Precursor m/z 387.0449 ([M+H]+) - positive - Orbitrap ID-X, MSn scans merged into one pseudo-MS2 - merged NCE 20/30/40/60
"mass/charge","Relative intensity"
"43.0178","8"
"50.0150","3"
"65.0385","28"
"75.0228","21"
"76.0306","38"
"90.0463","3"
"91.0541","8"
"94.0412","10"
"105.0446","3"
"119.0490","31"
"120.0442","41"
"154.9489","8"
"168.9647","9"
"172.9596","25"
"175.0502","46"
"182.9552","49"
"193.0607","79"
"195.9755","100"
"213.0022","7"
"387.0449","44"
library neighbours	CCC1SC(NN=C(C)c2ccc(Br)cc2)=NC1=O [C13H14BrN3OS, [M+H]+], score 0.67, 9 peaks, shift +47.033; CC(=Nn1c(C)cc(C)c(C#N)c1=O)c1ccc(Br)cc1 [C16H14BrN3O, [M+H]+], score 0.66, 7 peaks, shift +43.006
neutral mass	386.0378
formula	C17H15BrN4O2
smiles	CC(=NNC(=O)c1cc(-c2ccc(C)o2)[nH]n1)c1ccc(Br)cc1
